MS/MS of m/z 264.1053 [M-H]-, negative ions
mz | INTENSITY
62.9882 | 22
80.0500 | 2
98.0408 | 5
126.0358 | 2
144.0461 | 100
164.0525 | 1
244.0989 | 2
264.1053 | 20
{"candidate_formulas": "C11H17F2NO4 (0.0 ppm), C14H19NO2S (-4.0 ppm), C14H16FNO3 (+4.4 ppm); 7 CHNOPSFCl formulas within 5 ppm", "formula": "C11H17F2NO4", "precursor_ion": "C11H16F2NO4-", "smiles": "CC(C)(C)OC(=O)N1CCC(F)(F)C(C(=O)O)C1", "instrument": "Orbitrap ID-X", "collision_energy": "NCE 20%"}
